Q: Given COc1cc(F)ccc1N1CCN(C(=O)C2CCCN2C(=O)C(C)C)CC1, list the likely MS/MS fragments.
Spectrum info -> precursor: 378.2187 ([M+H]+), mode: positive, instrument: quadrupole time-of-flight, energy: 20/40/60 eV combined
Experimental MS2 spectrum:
mass/charge height label
168.1023 100 C9H14NO2+
140.1077 86 C8H14NO+
378.2198 71 C20H29FN3O3+
70.0658 37 C4H8N+
211.1249 7 C11H16FN2O+
CCS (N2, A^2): 185.5
